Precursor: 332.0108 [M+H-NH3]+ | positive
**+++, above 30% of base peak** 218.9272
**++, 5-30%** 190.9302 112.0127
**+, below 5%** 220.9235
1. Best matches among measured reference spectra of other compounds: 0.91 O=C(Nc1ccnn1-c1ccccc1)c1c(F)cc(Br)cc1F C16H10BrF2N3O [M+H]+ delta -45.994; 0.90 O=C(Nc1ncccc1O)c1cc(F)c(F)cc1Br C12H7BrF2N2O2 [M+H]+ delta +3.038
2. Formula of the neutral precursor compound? C13H15BrF2N2O2
3. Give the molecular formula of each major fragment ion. 218.9272 C7H2BrF2O+, 190.9302 C6H2BrF2+, 112.0127 C6H2F2+
4. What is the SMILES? CC(C)CN(CC(N)=O)C(=O)c1cc(F)c(F)cc1Br
5. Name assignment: 2-[1-(2-bromo-4,5-difluorophenyl)-N-(2-methylpropyl)formamido]acetamide
6. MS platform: Bruker timsTOF Pro 2
7. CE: 20/40/60 eV combined
8. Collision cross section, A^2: 158.9
